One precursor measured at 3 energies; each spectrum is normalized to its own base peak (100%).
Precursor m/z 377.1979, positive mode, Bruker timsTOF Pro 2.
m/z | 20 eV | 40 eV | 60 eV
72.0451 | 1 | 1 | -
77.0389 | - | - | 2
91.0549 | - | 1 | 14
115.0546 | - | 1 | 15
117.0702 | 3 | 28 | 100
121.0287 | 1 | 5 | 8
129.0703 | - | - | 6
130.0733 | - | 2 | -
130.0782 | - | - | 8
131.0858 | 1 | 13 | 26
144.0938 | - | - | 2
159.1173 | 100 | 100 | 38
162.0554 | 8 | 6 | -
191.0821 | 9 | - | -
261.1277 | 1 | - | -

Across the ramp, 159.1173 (C12H15+) is the base peak at the low end and 117.0702 (C9H9+) at the high end.
adduct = [M+H]+
fragments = 159.1173 C12H15+; 131.0858 C10H11+; 117.0702 C9H9+; 115.0546 C9H7+; 91.0549 C7H7+
formula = C22H24N4O2
name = 3-(4-oxo-3,4-dihydro-1,2,3-benzotriazin-3-yl)-N-[1-(5,6,7,8-tetrahydronaphthalen-2-yl)ethyl]propanamide
smiles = CC(NC(=O)CCn1nnc2ccccc2c1=O)c1ccc2c(c1)CCCC2
